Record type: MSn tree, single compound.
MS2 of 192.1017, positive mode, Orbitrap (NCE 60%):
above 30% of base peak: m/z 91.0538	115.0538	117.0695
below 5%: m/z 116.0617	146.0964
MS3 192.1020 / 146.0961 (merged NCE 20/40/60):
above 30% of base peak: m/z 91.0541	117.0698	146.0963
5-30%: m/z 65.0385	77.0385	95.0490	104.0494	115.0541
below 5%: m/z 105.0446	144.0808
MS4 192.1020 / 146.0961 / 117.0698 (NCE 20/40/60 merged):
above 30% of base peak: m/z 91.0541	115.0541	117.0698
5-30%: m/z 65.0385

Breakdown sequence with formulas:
C11H14NO2+, minus CH2O2 gives C10H12N+, minus CH3N gives C9H9+
{"adduct": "[M+H]+", "formula": "C11H13NO2", "smiles": "O=C(O)CNC1Cc2ccccc2C1"}
